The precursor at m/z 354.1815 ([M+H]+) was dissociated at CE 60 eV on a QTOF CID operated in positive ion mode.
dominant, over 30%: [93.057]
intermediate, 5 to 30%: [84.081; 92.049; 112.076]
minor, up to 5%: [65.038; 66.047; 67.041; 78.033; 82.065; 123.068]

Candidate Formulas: C20H23N3O3 (+0.8 ppm), C16H27F3NO2P (+3.0 ppm), C15H24ClN7O (+3.2 ppm), C18H20FN7 (-6.2 ppm), C13H28FN5OS2 (+6.5 ppm); 46 CHNOPSFCl formulas within 10 ppm
Formula: C20H23N3O3
Name: 1-methyl-N-{2-methyl-4-[(pyridin-3-yl)methoxy]phenyl}-6-oxopiperidine-2-carboxamide
Smiles: Cc1cc(OCc2cccnc2)ccc1NC(=O)C1CCCC(=O)N1C
